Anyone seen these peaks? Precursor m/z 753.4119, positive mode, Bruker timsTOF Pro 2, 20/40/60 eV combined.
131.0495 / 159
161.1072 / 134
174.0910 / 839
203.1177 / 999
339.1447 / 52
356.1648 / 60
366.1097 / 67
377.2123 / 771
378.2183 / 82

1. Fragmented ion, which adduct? [2M+H]+
2. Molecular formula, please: C21H24N6O
3. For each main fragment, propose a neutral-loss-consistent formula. 203.1177 C12H15N2O+; 174.0910 C11H12NO+; 161.1072 C10H13N2+; 131.0495 C9H7O+
4. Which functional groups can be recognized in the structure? lactam; tertiary amine; benzene ring
5. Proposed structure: Cc1cccc(C)c1-n1nnnc1CN1CCNC(=O)CC1c1ccccc1
